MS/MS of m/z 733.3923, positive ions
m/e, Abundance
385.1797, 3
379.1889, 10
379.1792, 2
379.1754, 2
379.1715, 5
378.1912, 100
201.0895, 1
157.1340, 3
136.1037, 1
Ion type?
[2M+Na]+
State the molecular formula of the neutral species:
C19H25N5O2
What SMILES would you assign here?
CCc1nc(-c2ccc(C(=O)N3CCN(C(=O)C(C)C)CC3)cc2)n[nH]1
Instrument:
Bruker timsTOF Pro 2
Which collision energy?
20/40/60 eV combined
CCS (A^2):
283.5
